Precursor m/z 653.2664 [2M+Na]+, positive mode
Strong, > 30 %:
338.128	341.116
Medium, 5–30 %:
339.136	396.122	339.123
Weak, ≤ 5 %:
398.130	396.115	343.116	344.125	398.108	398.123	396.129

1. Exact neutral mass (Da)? 315.1383
2. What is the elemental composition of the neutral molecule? C17H18FN3O2
3. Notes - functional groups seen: amide; aniline nitrogen; benzene ring; aryl fluoride
4. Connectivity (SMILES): CCN(C(=O)CNc1ccc(F)c(C(N)=O)c1)c1ccccc1
5. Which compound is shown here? 5-({[ethyl(phenyl)carbamoyl]methyl}amino)-2-fluorobenzamide
6. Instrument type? Bruker timsTOF Pro 2
7. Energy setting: 20/40/60 eV combined
8. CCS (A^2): 250.3
